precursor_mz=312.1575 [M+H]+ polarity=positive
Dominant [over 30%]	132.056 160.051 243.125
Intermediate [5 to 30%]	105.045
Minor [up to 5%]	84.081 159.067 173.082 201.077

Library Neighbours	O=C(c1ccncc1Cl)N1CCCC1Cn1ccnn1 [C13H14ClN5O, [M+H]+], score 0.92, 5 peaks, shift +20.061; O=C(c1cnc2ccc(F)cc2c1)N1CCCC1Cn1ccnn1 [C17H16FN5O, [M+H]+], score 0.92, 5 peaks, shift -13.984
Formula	C15H17N7O
Fragments	243.125 C13H15N4O+; 201.077 C10H9N4O+; 160.051 C8H6N3O+; 159.067 C8H7N4+; 132.056 C7H6N3+; 105.045 C6H5N2+; 84.081 C5H10N+
Smiles	Cc1nc2c(C(=O)N3CCCC3Cn3ccnn3)ccnc2[nH]1
Instrument	Bruker timsTOF Pro 2
Collision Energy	40 eV
Ccs	166.6
